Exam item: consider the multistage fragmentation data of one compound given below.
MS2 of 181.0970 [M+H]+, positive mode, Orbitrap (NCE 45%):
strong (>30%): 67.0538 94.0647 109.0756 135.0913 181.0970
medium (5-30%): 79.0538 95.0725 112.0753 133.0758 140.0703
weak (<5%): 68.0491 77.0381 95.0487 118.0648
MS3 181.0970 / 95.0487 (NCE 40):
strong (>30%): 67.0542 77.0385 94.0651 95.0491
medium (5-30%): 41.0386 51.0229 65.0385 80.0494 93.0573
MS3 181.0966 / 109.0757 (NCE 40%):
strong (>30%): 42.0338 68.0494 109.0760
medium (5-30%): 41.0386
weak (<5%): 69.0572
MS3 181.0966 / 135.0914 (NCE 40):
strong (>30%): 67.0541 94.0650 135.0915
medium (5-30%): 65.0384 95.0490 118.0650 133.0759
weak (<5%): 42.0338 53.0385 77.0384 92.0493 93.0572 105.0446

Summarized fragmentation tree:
C9H13N2O2+, minus C3H4O2 gives C6H9N2+
C9H13N2O2+, minus CH2O2 gives C8H11N2+
MolecularFormula:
C9H12N2O2
Candidate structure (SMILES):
Cc1nc2c([nH]1)CC(C(=O)O)CC2
